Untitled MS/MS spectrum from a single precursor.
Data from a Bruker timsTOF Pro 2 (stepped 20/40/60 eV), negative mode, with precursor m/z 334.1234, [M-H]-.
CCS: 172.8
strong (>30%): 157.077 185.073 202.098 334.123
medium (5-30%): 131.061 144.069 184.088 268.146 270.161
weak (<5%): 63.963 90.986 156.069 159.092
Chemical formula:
C16H21N3O3S
Structural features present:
amide, benzene ring, imidazole
Proposed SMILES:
Cc1cccc2[nH]c(CCC(=O)NCC3CCCS3(=O)=O)nc12
